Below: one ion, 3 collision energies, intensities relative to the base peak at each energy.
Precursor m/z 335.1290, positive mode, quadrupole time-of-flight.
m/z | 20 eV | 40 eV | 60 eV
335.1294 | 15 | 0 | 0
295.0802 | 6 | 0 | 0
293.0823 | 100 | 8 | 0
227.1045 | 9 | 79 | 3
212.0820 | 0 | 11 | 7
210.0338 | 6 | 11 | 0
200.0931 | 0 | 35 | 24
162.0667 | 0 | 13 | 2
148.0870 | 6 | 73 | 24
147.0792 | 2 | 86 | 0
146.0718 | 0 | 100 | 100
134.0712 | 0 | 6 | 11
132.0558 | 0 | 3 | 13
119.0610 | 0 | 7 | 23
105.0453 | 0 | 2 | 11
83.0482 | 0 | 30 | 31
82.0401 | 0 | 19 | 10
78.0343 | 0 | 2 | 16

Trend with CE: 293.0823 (C11H13N6O2S+) dominant early, 146.0718 (C8H8N3+) dominant late.
Which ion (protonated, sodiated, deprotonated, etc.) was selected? [M+H]+. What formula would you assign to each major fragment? 293.0823 C11H13N6O2S+, 210.0338 C8H8N3O2S+, 148.0870 C8H10N3+, 146.0718 C8H8N3+, 134.0712 C7H8N3+, 132.0558 C7H6N3+, 105.0453 C6H5N2+, 82.0401 C3H4N3+. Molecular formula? C14H18N6O2S. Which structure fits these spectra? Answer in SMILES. Cc1nn(C)c2ncc(S(=O)(=O)Nc3ccnn3C(C)C)cc12.
